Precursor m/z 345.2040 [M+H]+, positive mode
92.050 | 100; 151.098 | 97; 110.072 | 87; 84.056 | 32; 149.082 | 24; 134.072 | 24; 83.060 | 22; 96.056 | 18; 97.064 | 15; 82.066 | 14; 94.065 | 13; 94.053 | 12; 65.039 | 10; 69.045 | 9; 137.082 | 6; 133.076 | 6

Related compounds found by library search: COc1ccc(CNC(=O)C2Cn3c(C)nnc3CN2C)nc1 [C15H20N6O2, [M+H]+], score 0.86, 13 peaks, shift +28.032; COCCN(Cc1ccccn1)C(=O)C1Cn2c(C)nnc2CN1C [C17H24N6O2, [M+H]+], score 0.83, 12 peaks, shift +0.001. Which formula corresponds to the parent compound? C17H24N6O2. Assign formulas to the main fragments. 151.098 C7H11N4+; 149.082 C7H9N4+; 110.072 C5H8N3+; 92.050 C6H6N+; 84.056 C3H6N3+. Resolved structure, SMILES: COCCN(Cc1cccnc1)C(=O)C1Cn2c(C)nnc2CN1C. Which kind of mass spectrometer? Bruker timsTOF Pro 2. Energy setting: 60 eV. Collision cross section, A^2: 177.1.
